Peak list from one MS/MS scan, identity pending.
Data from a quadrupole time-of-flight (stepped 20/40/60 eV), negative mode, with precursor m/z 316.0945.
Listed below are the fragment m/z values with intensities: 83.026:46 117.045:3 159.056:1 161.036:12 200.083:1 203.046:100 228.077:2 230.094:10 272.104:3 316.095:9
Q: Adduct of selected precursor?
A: [M-H]-
Q: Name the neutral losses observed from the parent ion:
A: CO2 (carbon dioxide) to 272.104
Q: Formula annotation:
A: C15H15N3O5
Q: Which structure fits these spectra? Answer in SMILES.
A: Cc1nc(-c2cccc(C(=O)N3CCOCC3C(=O)O)c2)no1
